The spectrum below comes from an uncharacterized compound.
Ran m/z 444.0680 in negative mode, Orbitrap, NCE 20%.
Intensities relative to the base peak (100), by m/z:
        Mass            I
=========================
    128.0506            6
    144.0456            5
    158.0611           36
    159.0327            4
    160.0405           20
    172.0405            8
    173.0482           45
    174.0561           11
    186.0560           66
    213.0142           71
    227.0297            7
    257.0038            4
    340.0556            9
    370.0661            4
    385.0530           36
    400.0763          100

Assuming [M-H]-, subtracting the adduct gives 444.0680 + 1.0073 = 445.0753 Da for the neutral.
formula_candidates=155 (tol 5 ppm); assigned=C20H13F6NO4; error=+0.9 ppm; rdbe=12
Peak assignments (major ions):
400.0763 C19H12F6NO2-, loss of carbon dioxide (CO2)
213.0142 C8H3F6-, loss of C12H9NO4
186.0560 C11H8NO2-, loss of C9H4F6O2
174.0561 C10H8NO2-, loss of C10H4F6O2
173.0482 C10H7NO2-, loss of C10H5F6O2
160.0405 C9H6NO2-, loss of C11H6F6O2
158.0611 C10H8NO-, loss of C10H4F6O3
Annotation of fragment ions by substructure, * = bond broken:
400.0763 *C(C#N)=Cc1ccc(OCc2ccc(C(F)(F)F)cc2C(F)(F)F)c(OC)c1
213.0142 *c1ccc(C(F)(F)F)cc1C(F)(F)F
174.0561 *Oc1ccc(C=C(*)C#N)cc1OC
173.0482 *Oc1ccc(C=C(*)C#N)cc1OC
The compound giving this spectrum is PROTAC ERRalpha ligand 2, C20H13F6NO4, SMILES COc1cc(C=C(C#N)C(=O)O)ccc1OCc1ccc(C(F)(F)F)cc1C(F)(F)F.
